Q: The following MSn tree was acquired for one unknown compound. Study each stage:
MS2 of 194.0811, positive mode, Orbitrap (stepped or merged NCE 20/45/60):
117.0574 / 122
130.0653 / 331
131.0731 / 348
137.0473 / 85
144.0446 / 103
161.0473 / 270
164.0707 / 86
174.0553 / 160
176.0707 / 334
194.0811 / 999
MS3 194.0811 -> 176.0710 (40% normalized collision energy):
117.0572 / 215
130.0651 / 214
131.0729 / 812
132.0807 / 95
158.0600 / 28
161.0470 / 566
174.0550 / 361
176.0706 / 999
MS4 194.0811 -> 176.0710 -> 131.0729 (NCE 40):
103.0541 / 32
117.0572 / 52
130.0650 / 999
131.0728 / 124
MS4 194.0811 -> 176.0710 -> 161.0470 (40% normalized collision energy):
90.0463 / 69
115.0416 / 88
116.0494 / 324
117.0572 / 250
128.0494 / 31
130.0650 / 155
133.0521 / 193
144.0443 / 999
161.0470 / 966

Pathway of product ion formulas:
C10H12NO3+ -(H2O)-> C10H10NO2+ -(CHO2)-> C9H9N+
C10H12NO3+ -(H2O)-> C10H10NO2+ -(CH3)-> C9H7NO2+
{"adduct": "[M+H]+", "formula": "C10H11NO3", "smiles": "O=C(O)c1ccnc(C2CCCO2)c1", "name": "2-(Oxolan-2-yl)pyridine-4-carboxylic acid"}
